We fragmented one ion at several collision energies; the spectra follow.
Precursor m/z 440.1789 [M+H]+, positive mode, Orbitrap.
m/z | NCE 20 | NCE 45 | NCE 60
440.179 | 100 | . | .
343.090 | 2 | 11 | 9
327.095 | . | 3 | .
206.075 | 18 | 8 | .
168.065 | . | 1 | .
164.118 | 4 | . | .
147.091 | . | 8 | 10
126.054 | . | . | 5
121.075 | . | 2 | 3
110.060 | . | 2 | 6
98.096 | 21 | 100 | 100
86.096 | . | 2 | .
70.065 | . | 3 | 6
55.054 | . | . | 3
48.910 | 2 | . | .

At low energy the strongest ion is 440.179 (C21H25F3N3O4+), but at high energy 98.096 (C6H12N+) outgrows it.
Which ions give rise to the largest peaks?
343.090 C15H14F3N2O4+, 98.096 C6H12N+
Which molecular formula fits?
C21H24F3N3O4
Identify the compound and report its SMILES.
COc1cn(CC(=O)Nc2ccc(OC(F)(F)F)cc2)c(CN2CCCCC2)cc1=O
